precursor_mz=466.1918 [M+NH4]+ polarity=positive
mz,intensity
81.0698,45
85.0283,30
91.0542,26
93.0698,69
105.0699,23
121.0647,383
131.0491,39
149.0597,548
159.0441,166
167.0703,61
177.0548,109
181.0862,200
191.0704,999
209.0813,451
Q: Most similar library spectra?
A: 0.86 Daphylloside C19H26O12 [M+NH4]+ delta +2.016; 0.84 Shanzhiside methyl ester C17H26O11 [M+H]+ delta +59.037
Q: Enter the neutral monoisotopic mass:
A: 448.1581
Q: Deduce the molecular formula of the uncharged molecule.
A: C19H28O12
Q: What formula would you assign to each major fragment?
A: 209.0813 C11H13O4+; 191.0704 C11H11O3+; 149.0597 C9H9O2+
Q: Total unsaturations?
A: 6
Q: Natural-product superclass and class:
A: Terpenoids > Monoterpenoids > Iridoids monoterpenoids
Q: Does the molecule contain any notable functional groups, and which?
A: ester; alcohol; methoxy; glycoside
Q: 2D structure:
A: C1(C(=O)OC)=COC(OC2OC(CO)C(O)C(O)C2O)C2C1C(O)CC2(C)OC(C)=O
Q: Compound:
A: 8-O-Acetyl shanzhiside methyl ester
Q: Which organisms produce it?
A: Barleria lupulina, Barleria prionitis, Phlomoides rotata and 7 more
Q: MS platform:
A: Orbitrap ID-X
Q: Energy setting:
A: NCE 15/20/60 merged
